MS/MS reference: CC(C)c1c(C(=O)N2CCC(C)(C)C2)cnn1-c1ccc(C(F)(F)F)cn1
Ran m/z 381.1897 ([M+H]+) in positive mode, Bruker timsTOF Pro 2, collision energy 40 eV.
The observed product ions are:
|mass/charge|Abund|Ion|
|:---|:---|:---|
|83.086|0.049|C6H11+|
|84.082|0.024|C5H10N+|
|126.092|0.052|C7H12NO+|
|215.080|0.060||
|240.039|0.088|C10H5F3N3O+|
|254.092|0.113|C12H11F3N3+|
|264.076|0.039|C13H9F3N3+|
|267.063|0.023||
|282.086|1.000|C13H11F3N3O+|
|339.144|0.065|C16H18F3N4O+|
|381.191|0.210|C19H24F3N4O+|
CCS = 191.6
